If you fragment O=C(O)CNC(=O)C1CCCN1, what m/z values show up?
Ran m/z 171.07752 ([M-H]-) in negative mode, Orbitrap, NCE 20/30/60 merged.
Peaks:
58.02940 10.6; 74.02431 11.2; 99.05596 10.6; 125.07162 9.9; 127.08736 33.3; 171.07736 100.0
